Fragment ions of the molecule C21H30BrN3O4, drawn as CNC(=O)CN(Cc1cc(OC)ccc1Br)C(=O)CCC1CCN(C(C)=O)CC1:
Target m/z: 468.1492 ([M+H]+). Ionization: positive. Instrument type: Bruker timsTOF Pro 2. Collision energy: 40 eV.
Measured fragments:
**dominant (> 30 %)** 140.107 [C8H14NO+]	198.976 [C8H8BrO+]	228.003 [C9H11BrNO+]
**intermediate (5–30 %)** 287.040 [C11H16BrN2O2+]
**minor (≤ 5 %)** 182.118 [C10H16NO2+]
CCS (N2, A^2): 193.5
